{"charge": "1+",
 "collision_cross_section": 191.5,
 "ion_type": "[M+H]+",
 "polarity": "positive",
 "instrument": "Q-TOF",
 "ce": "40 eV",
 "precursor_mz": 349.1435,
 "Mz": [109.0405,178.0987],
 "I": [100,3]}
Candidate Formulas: C17H21ClN4O2 (+2.6 ppm), C12H18F6N4O (-6.5 ppm), C10H20N8O4S (+9.8 ppm); 82 CHNOPSFCl formulas within 10 ppm
Formula: C17H21ClN4O2
Smiles: Cn1cc(C(=O)N2CCN(CCOc3ccc(Cl)cc3)CC2)cn1
